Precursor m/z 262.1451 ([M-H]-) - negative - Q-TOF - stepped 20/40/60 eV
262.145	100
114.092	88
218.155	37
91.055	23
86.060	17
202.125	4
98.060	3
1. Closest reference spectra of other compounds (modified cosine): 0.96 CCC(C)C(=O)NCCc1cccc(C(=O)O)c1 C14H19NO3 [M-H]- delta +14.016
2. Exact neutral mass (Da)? 263.1521
3. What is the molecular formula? C15H21NO3
4. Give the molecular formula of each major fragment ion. 218.155 C14H20NO-; 202.125 C13H16NO-; 114.092 C6H12NO-; 91.055 C7H7-; 86.060 C4H8NO-
5. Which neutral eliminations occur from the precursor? CO2 (carbon dioxide) to 218.155
6. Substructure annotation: carboxylic acid; amide; benzene ring
7. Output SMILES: CCC(CC)C(=O)NCCc1cccc(C(=O)O)c1
